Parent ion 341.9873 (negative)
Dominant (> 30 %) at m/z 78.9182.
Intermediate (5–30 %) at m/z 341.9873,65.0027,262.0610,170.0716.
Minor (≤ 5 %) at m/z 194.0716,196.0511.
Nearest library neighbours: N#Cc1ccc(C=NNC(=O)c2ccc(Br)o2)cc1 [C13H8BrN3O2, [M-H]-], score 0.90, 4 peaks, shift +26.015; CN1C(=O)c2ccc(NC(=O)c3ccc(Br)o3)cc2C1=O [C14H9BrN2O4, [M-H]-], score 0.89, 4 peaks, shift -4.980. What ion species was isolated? [M-H]-. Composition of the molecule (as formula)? C15H10BrN3O2. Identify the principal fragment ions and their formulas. 262.0610 C15H8N3O2-, 170.0716 C10H8N3-, 78.9182 Br-, 65.0027 C4HO-. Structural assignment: O=C(Nc1cnc(-c2ccccc2)nc1)c1ccc(Br)o1. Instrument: Orbitrap ID-X. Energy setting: 30% (normalized).
